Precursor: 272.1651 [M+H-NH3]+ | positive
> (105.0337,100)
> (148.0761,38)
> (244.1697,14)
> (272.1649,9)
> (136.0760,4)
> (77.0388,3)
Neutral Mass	288.1838
Formula	C17H24N2O2
Smiles	NC(=O)CN(CCC1CCCCC1)C(=O)c1ccccc1
Instrument	Bruker timsTOF Pro 2
Collision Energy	20 eV
Ccs	166.3
